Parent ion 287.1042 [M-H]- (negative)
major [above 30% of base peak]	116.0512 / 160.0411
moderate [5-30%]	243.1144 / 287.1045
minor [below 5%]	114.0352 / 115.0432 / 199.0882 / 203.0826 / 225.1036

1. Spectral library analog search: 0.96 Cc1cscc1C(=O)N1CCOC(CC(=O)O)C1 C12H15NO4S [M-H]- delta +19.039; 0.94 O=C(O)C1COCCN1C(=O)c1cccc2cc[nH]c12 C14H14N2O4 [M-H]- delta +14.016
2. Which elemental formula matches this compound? C15H16N2O4
3. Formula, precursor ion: C15H15N2O4-
4. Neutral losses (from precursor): CO2 (carbon dioxide) to 243.1144
5. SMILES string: O=C(O)CC1CN(C(=O)c2cccc3cc[nH]c23)CCO1
6. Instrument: Bruker timsTOF Pro 2
7. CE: stepped 20/40/60 eV
8. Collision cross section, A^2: 162.9
